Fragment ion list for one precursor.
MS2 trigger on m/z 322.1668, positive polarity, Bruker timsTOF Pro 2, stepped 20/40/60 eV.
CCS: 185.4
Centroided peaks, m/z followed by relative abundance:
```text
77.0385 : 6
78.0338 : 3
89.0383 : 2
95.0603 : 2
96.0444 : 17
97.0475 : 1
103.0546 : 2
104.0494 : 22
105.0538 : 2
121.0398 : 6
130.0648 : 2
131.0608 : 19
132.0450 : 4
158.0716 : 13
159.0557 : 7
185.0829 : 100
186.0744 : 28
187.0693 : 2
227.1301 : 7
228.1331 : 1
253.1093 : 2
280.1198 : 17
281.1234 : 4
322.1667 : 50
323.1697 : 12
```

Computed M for [M+H]+: 322.1668 - 1.0073 = 321.1595
Exam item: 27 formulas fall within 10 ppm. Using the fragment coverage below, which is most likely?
C18H19N5O +1.8 ppm, 82%
C15H20FN5O2 -1.8 ppm, 76%
C16H24N3O2P -3.4 ppm, 83%
C17H24ClN3O -3.9 ppm, 82%
Coverage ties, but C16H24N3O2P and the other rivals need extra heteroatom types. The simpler C18H19N5O is right (+1.8 ppm; RDBE 12).
How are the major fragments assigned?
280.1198 C15H14N5O+, loss of propene (C3H6)
227.1301 C13H15N4+, loss of C5H5NO
185.0829 C10H9N4+, loss of C8H11NO
158.0716 C9H8N3+, loss of C9H12N2O
132.0450 C8H6NO+, loss of C10H14N4
131.0608 C8H7N2+, loss of C10H13N3O
121.0398 C6H5N2O+, loss of C12H15N3
104.0494 C7H6N+, loss of C11H14N4O
77.0385 C6H5+, loss of C12H15N5O; phenyl
Fragment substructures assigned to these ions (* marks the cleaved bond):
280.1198 *N(C(=O)c1ccc(-n2cncn2)c(C)c1)c1cccnc1
158.0716 *c1ccc(-n2cncn2)c(C)c1
121.0398 *C(=O)N(*)c1cccnc1
Thus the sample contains 3-methyl-N-(propan-2-yl)-N-(pyridin-3-yl)-4-(1H-1,2,4-triazol-1-yl)benzamide (C18H19N5O), drawn as Cc1cc(C(=O)N(c2cccnc2)C(C)C)ccc1-n1cncn1.
